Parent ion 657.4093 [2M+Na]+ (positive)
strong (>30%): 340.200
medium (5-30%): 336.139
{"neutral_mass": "317.2103", "formula": "C18H27N3O2", "fragments": "340.200 C18H27N3NaO2+", "instrument": "Bruker timsTOF Pro 2", "collision_energy": "stepped 20/40 eV", "ccs": "251.0"}
